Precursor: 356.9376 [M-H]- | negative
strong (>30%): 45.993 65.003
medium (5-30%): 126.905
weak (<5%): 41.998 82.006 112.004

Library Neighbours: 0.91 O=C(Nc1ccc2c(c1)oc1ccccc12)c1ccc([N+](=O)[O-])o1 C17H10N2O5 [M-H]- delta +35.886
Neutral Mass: 357.9451
Formula: C11H7IN2O4
Fragments: 126.905 I-, 112.004 C4H2NO3-, 65.003 C4HO-, 45.993 NO2-, 41.998 CNO-
Diagnostic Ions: 126.905 = iodide, 41.998 = cyanate
Rdbe: 9
Groups: amide, nitro, benzene ring, furan
Smiles: O=C(Nc1ccc(I)cc1)c1ccc([N+](=O)[O-])o1
Instrument: Orbitrap ID-X
Collision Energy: 60% (normalized)
